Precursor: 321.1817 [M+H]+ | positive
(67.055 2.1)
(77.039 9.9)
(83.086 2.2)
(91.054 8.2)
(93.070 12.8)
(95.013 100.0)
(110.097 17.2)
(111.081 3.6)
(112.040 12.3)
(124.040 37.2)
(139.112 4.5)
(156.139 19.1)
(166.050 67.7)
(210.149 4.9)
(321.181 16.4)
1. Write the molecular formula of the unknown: C17H24N2O4
2. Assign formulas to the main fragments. 166.050 C8H8NO3+; 124.040 C6H6NO2+; 95.013 C5H3O2+
3. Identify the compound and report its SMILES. CCOC1CC(NC(=O)CCNC(=O)c2ccco2)C12CCC2
4. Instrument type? Bruker timsTOF Pro 2
5. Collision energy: 20/40/60 eV combined
6. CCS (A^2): 180.6
